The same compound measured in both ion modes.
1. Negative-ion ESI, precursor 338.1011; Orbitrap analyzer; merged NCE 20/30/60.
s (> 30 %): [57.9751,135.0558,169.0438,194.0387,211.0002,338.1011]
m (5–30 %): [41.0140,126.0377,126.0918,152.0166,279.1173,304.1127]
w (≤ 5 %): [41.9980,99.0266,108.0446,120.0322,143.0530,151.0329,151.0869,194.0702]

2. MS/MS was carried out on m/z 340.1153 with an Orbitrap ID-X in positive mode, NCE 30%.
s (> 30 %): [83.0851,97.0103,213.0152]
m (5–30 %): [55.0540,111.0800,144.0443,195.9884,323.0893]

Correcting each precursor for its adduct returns 339.1084 from 338.1011 as [M-H]-, 339.1080 from 340.1153 as [M+H]+.
Proposed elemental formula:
C15H21N3O2S2
Which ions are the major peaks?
from the [M-H]- precursor, 211.0002 C8H7N2OS2-; 169.0438 C7H9N2OS-; 152.0166 C7H6NOS-; 126.0377 C6H8NS-; 57.9751 CNS-
Canonical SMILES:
Cc1sc(NC(=S)NC(=O)C2CCCCC2)c(C(N)=O)c1C
